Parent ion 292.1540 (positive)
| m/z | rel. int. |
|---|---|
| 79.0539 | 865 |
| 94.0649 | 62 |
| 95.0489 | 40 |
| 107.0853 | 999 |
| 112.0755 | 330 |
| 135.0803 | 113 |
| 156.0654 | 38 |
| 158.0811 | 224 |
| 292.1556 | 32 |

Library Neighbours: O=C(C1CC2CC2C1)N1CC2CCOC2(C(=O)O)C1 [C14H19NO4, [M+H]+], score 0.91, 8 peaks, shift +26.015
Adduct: [M+H]+
Candidate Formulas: C16H21NO4 (-1.1 ppm), C9H21N7O2S (-3.5 ppm), C17H22FNS (+3.5 ppm), C9H18FN7O3 (+4.1 ppm), C7H20F3N7S (+4.9 ppm); 9 CHNOPSFCl formulas within 5 ppm
Formula: C16H21NO4
Smiles: O=C(O)C1CC2OCCC2N1C(=O)C1CC2C=CC1CC2
Instrument: Orbitrap ID-X
Collision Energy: 45% (normalized)
